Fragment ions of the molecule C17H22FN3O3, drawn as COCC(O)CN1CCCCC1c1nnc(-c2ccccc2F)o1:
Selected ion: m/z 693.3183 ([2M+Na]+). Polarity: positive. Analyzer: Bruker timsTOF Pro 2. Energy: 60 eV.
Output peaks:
strong (>30%): 358.154 [C17H22FN3NaO3+]
medium (5-30%): 172.134 [C9H18NO2+]
weak (<5%): 154.122 [C9H16NO+] 170.119 [C9H16NO2+]
CCS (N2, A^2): 258.4
